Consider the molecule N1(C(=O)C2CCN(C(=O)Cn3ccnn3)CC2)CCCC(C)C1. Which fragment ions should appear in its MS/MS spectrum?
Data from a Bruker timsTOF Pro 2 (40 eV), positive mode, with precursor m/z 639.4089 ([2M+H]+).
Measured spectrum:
# mid [5-30%]
252.1814 [C12H22N5O+],176.1061 [C11H14NO+]
# high [30-100%]
320.2089 [C16H26N5O2+],292.2011,251.1769 [C14H23N2O2+]
Collision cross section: 248.1
